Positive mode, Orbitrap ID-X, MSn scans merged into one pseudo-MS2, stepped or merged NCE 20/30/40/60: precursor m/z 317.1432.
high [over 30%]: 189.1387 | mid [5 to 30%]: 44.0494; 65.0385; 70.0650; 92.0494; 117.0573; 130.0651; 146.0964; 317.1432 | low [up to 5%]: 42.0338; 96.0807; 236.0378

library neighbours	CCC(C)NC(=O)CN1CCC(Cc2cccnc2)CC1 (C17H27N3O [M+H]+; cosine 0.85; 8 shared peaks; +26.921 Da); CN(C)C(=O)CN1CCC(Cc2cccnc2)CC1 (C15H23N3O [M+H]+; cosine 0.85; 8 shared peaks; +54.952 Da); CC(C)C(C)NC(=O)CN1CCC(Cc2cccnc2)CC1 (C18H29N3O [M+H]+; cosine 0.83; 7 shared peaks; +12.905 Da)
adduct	[M+H]+
neutral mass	316.1358
candidate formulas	C16H20N4OS (+0.4 ppm), C12H25FO6S (+1.1 ppm), C13H27ClFO3P (-3.5 ppm), C11H20F4N4S (+4.6 ppm); 22 CHNOPSFCl formulas within 5 ppm
formula	C16H20N4OS
fragments	189.1387 C12H17N2+; 146.0964 C10H12N+; 130.0651 C9H8N+; 92.0494 C6H6N+; 70.0650 C4H8N+
smiles	O=C(CN1CCC(Cc2cccnc2)CC1)Nc1nccs1
